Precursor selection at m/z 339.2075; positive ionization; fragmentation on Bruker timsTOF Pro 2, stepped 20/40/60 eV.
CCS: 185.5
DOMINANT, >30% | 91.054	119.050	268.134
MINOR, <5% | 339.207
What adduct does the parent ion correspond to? [M+H]+
Write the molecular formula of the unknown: C21H26N2O2
What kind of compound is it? Benzenoids / Benzene and substituted derivatives
Inferred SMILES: COc1ccc(C(CNC(=O)c2ccccc2C)N2CCCC2)cc1
